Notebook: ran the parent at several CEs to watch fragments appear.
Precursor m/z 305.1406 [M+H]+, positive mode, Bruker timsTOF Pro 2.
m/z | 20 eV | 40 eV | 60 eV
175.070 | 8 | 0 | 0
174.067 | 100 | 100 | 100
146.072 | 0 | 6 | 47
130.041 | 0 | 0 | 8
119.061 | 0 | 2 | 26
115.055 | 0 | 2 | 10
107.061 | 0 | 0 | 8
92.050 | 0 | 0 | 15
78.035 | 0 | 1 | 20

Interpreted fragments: 174.067 C9H8N3O+; 146.072 C8H8N3+; 115.055 C9H7+
Neutral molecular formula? C18H16N4O
Deduced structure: C#Cc1cccc(CNC(=O)c2cnn3c(C)cc(C)nc23)c1
